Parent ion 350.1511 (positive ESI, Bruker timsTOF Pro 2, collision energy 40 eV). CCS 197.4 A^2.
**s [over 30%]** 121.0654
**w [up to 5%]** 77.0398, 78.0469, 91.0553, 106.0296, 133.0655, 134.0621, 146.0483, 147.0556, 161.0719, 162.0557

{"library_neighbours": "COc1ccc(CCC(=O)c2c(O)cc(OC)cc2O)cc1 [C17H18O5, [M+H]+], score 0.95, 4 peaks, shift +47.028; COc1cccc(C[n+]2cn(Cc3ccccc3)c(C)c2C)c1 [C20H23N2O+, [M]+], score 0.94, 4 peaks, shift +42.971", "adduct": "[M+H]+", "candidate_formulas": "C10H17F6N7 (-3.3 ppm), C20H19N3O3 (+3.4 ppm), C13H16FN9O2 (+7.8 ppm), C14H24FN3O4S (-9.5 ppm); 62 CHNOPSFCl formulas within 10 ppm", "formula": "C20H19N3O3", "fragments": "121.0654 C8H9O+", "smiles": "COc1ccc(CN(C(=O)c2cc(-c3cccnc3)on2)C2CC2)cc1"}
